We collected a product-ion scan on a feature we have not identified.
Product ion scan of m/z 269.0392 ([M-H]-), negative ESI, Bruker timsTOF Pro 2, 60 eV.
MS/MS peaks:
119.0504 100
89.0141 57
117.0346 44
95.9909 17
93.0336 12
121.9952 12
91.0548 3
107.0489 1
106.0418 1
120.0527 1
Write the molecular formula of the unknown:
C14H10N2O2S
Candidate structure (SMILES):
N#Cc1ccsc1NC(=O)C1Cc2ccccc2O1
